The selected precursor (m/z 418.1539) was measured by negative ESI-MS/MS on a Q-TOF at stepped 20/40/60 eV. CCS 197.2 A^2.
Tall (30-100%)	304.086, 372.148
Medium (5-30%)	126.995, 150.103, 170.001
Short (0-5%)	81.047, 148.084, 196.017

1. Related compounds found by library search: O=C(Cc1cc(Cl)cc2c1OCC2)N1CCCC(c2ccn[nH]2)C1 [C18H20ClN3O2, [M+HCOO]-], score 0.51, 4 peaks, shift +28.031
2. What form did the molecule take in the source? [M+HCOO]-
3. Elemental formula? C20H24ClN3O2
4. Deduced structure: O(c1ccc(Cl)cc1C(=O)N1CCCC(c2ccn[nH]2)C1)C1CCCC1
